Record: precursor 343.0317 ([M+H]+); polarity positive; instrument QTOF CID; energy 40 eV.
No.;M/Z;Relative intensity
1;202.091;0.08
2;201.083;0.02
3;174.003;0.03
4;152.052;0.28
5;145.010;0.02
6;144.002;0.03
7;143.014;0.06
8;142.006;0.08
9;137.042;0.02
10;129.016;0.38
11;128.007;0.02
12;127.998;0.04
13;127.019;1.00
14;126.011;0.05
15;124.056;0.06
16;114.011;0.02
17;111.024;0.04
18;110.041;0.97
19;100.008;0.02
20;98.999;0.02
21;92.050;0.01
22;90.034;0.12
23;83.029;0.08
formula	C14H12ClFN2O3S
fragments	152.052 C8H7FNO+, 127.998 C5H3FNS+, 124.056 C7H7FN+, 110.041 C6H5FN+, 90.034 C6H4N+
smiles	c1c(Cl)cccc1NS(=O)(=O)c1ccc(F)c(NC(C)=O)c1
